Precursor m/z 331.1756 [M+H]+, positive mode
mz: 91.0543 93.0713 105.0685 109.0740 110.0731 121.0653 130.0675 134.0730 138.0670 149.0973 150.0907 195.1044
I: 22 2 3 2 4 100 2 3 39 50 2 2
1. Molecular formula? C17H22N4O3
2. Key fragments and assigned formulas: 149.0973 C10H13O+, 138.0670 C6H8N3O+, 110.0731 C5H8N3+, 91.0543 C7H7+
3. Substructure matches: amide; methoxy; benzene ring; pyrazole
4. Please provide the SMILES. COc1ccccc1C(C)(C)NC(=O)C(=O)Nc1cc(C)n(C)n1
5. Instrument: Bruker timsTOF Pro 2
6. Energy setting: 40 eV
7. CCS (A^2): 256.7
